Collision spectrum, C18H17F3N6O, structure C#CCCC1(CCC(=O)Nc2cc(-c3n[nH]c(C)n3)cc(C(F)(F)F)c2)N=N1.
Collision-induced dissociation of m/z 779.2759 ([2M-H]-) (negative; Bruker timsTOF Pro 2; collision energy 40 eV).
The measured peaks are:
241.0707   100 <C10H8F3N4-> / 267.0503   61 <C11H6F3N4O->
